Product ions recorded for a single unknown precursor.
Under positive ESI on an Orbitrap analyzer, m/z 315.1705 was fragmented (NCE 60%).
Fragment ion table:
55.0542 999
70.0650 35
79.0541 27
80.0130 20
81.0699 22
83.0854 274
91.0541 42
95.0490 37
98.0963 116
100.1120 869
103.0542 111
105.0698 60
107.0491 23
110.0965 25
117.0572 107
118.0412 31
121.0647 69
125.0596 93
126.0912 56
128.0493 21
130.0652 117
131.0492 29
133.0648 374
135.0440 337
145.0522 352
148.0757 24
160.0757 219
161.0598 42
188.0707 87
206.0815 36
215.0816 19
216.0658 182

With [M+H]+ as the ion type, we get M = 315.1705 - 1.0073 = 314.1632.
Mass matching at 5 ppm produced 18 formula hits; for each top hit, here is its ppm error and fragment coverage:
C18H22N2O3 +0.6 ppm, 100%
C11H22N8OS -1.6 ppm, 88%
C15H23FN2O4 -3.1 ppm, 77%
C13H23ClN6O +3.3 ppm, 71%
C12H23N6O2P +3.9 ppm, 93%
Only C18H22N2O3 explains m/z 216.0658, assigning it to C12H10NO3+; C12H23N6O2P does not.
C18H22N2O3 (+0.6 ppm, RDBE 9) gives the best fit to the product ions.
Breaking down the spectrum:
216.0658 C12H10NO3+, loss of C6H13N
160.0757 C10H10NO+, loss of C8H13NO2
145.0522 C9H7NO+, loss of C9H16NO2
130.0652 C9H8N+, loss of C9H15NO3
117.0572 C8H7N+, loss of C10H16NO3
100.1120 C6H14N+, loss of C12H9NO3
98.0963 C6H12N+, loss of C12H11NO3
83.0854 C6H11+, loss of C12H12N2O3
55.0542 C4H7+, loss of C14H16N2O3
Identified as COc1cccc(-c2cc(CC(=O)N3CCCCC3C)no2)c1 (molecular formula C18H22N2O3).
